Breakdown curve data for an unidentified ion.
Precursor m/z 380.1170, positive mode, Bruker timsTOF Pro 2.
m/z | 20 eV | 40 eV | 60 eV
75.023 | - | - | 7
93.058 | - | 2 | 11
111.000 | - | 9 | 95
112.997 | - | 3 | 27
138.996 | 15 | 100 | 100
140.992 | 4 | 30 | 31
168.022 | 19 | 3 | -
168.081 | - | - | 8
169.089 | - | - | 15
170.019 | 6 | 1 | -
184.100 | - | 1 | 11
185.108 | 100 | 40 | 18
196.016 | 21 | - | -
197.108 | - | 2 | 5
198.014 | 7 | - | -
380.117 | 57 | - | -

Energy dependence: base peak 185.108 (C12H13N2+) at low CE -> 138.996 (C7H4ClO+) at high CE.
ADDUCT	[M+H]+
FRAGMENTS	196.016 C9H7ClNO2+; 185.108 C12H13N2+; 184.100 C12H12N2+; 169.089 C12H11N+; 168.022 C8H7ClNO+; 138.996 C7H4ClO+; 111.000 C6H4Cl+; 93.058 C6H7N+
FORMULA	C21H18ClN3O2
SMILES	O=C(CNC(=O)c1cccc(Cl)c1)Nc1ccc(Cc2ccncc2)cc1
